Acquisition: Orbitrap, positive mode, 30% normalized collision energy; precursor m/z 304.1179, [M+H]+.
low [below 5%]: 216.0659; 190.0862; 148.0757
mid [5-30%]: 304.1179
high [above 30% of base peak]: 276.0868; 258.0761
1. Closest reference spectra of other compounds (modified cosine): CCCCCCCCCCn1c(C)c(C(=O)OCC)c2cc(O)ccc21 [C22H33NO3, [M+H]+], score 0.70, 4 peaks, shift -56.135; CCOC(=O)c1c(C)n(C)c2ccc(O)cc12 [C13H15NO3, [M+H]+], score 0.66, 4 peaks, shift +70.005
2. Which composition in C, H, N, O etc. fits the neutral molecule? C16H17NO5
3. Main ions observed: 276.0868 C14H14NO5+, 258.0761 C14H12NO4+, 216.0659 C12H10NO3+, 190.0862 C11H12NO2+
4. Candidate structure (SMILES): CCOC(=O)c1c(O)cc(=O)n(-c2ccc(OC)cc2)c1C
